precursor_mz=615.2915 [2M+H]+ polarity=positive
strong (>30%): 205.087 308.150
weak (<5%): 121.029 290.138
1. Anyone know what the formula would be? C16H21NO5
2. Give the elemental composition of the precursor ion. C32H43N2O10+
3. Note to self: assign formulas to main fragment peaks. 308.150 C16H22NO5+, 290.138 C16H20NO4+, 205.087 C12H13O3+, 121.029 C7H5O2+
4. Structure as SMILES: c1(C(=O)N(C)CCC(=O)O)cccc(OCC2CCCO2)c1
5. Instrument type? Bruker timsTOF Pro 2
6. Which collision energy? 20/40/60 eV combined
7. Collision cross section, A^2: 230.2
